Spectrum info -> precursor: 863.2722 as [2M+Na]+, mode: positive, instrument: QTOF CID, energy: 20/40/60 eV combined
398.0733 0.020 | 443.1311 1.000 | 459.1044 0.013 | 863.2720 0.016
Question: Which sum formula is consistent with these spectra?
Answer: C20H19F3N4O3
